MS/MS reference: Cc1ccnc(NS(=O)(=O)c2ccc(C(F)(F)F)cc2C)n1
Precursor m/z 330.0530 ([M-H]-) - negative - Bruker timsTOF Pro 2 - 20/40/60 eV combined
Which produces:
92.026 3 C4H2N3-
106.041 2 C5H4N3-
108.057 2 C5H6N3-
154.047 2
176.999 2 C7H4F3S-
184.043 4
204.994 4 C8H4F3OS-
224.069 18
266.092 100
330.053 56 C13H11F3N3O2S-
